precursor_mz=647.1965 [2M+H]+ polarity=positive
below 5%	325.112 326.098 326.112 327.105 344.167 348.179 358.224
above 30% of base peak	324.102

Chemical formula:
C14H17N3O4S
Which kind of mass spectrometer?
Bruker timsTOF Pro 2
Energy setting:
20 eV
CCS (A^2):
247.8
